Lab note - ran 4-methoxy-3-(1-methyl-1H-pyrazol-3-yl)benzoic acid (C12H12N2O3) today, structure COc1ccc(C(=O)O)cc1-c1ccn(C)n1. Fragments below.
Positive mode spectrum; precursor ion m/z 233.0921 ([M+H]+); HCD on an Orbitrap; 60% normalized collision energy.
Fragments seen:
131.049 190, 145.076 514, 146.084 424, 173.071 178, 174.079 242, 175.039 398, 201.066 999, 218.069 344
